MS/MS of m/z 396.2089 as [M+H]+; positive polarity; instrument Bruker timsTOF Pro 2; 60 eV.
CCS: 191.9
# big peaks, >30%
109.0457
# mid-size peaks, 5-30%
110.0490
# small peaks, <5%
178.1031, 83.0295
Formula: C23H26FN3O2
Fragments: 109.0457 C7H6F+
Diagnostic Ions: 109.0457 = fluorobenzyl
Smiles: C(c1nc(Cc2ccccc2C)no1)N(Cc1ccc(F)cc1)C1CCOCC1
